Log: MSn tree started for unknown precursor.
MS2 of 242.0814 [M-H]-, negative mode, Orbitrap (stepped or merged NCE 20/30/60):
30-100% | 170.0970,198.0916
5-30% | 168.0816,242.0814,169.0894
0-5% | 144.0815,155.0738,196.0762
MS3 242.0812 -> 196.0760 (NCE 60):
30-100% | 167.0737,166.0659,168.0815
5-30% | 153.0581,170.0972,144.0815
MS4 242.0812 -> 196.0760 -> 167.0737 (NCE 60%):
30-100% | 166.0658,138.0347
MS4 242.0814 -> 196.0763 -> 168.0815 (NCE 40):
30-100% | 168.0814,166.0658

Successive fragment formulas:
C14H12NO3- -(CH2O2)-> C13H10NO- -(CHO)-> C12H9N-
C14H12NO3- -(CH2O2)-> C13H10NO- -(CO)-> C12H10N-
Formula	C14H13NO3
Smiles	Cc1ccc(-n2cc(C(=O)O)ccc2=O)cc1C
